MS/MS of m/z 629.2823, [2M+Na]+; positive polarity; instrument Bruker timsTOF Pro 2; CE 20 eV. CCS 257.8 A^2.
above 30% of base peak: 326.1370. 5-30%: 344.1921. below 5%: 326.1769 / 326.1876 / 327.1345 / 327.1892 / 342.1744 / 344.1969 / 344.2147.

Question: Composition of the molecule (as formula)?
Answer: C17H21NO4
